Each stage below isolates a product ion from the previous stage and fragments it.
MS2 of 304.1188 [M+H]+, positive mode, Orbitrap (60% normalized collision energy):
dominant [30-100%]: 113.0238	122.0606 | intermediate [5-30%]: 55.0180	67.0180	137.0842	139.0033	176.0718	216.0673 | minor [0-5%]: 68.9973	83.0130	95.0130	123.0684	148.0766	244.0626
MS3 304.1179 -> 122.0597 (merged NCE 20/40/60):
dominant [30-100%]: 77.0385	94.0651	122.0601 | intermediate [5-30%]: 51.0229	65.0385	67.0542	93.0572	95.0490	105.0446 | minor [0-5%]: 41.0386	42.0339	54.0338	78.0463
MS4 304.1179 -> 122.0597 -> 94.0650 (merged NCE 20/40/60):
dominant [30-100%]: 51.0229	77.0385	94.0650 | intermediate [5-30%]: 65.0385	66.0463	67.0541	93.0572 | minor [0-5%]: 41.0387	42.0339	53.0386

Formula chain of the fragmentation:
C16H18NO5+ -(C9H10O4)-> C7H8NO+ -(CO)-> C6H8N+
FORMULA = C16H17NO5
SMILES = CCOc1coc(C(=O)Nc2cc(C)ccc2OC)cc1=O
